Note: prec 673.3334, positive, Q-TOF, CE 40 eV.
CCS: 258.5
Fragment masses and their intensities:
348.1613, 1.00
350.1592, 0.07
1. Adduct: [2M+Na]+
2. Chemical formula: C17H27NO3S
3. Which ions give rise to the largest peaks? 348.1613 C17H27NNaO3S+
